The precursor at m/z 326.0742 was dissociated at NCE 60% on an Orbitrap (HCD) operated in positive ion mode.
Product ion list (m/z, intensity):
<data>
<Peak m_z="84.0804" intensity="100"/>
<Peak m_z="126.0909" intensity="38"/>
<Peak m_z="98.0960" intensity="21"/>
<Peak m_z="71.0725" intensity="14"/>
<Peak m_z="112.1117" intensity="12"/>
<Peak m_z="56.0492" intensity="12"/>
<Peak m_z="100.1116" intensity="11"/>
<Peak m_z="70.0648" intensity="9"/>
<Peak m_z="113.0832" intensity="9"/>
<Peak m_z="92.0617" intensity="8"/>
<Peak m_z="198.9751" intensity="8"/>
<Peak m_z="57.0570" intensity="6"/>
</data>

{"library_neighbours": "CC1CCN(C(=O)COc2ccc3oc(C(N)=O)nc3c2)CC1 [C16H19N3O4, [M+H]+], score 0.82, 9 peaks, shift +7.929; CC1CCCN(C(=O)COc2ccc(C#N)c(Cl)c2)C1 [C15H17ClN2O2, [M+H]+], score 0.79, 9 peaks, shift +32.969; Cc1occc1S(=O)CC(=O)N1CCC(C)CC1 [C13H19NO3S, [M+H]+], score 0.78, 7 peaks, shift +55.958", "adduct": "[M+H]+", "formula": "C15H20BrNO2", "groups": "amide; benzene ring; piperidine; aryl bromide", "smiles": "C(Oc1ccc(Br)c(C)c1)C(=O)N1CCC(C)CC1"}
